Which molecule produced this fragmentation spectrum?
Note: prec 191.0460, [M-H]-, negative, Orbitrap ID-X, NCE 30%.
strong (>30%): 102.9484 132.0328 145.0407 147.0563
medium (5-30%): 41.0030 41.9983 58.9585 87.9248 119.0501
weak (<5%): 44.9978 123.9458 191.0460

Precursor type [M-H]-; M(neutral) = 191.0460 + 1.0073 = 192.0533 Da.
5 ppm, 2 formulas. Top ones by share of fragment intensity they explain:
C7H10F2N2S 0.0 ppm, 0%
C9H8N2O3 -1.1 ppm, 75%
m/z 147.0563 -> C8H7N2O- (from C9H8N2O3); no match within C7H10F2N2S.
Looks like C9H8N2O3 is the answer: fragments fit, -1.1 ppm, RDBE 7.
Annotated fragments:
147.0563 C8H7N2O-, loss of carbon dioxide (CO2)
145.0407 C8H5N2O-, loss of formic acid (or H2O + CO) (CH2O2)
132.0328 C7H4N2O-, loss of C2H3O2
41.9983 CNO-, loss of C8H7NO2; cyanate
41.0030 C2HO-, loss of C7H6N2O2
The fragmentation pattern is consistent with O=C(O)Cn1[nH]c2ccccc2c1=O, formula C9H8N2O3.
